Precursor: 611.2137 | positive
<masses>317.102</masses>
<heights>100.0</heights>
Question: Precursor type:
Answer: [2M+Na]+
Question: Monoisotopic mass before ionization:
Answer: 294.1117
Question: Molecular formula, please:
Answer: C16H14N4O2
Question: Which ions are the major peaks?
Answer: 317.102 C16H14N4NaO2+
Question: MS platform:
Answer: Bruker timsTOF Pro 2
Question: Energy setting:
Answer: 20/40/60 eV combined
Question: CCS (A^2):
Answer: 255.7
